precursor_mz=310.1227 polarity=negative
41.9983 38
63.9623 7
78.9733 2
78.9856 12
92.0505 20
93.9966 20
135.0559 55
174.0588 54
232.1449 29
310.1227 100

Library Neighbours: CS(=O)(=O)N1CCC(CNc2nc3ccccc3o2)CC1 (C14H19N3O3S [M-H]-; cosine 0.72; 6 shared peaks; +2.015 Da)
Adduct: [M-H]-
Neutral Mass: 311.1304
Candidate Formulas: C13H23ClFNO4 (0.0 ppm), C17H17F4N (+0.8 ppm), C14H21N3O3S (-1.2 ppm), C12H15F2N7O (-2.1 ppm), C22H17NO (-3.3 ppm); 17 CHNOPSFCl formulas within 5 ppm
Formula: C14H21N3O3S
Fragments: 174.0588 C7H12NO2S-; 135.0559 C7H7N2O-; 41.9983 CNO-
Smiles: C1CN(S(C)(=O)=O)CCC1CNC(=O)c1cccnc1C
Instrument: Orbitrap ID-X
Collision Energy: stepped or merged NCE 20/30/60
